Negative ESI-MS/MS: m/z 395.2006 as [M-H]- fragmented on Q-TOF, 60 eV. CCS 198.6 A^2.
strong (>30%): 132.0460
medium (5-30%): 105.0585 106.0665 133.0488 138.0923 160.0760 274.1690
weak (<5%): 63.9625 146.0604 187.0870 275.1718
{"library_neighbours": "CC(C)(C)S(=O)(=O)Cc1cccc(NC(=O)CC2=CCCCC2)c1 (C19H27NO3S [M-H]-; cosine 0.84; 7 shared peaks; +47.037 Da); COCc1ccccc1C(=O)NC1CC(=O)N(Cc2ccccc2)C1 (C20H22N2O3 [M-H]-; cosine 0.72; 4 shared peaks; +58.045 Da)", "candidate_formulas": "C20H32N2O4S (-1.0 ppm), C21H25FN6O (+1.2 ppm), C10H28ClF3N10O (-2.4 ppm), C26H27F3 (+3.5 ppm), C22H34Cl2N2 (-5.1 ppm); 72 CHNOPSFCl formulas within 10 ppm", "formula": "C20H32N2O4S", "smiles": "CCCCN1CCOCC1C(=O)Nc1cccc(CS(=O)(=O)C(C)(C)C)c1"}
